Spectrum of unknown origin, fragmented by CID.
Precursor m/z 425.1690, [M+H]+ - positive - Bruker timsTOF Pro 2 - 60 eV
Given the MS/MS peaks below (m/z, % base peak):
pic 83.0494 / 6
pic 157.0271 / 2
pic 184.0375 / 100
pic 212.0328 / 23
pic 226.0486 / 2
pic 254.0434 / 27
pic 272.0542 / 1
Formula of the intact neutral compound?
C21H23F3N2O4
Any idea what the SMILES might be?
Cc1oc(-c2cccc(C(F)(F)F)c2)nc1C(=O)N1CC(C)(C)OC2(CCOC2)C1
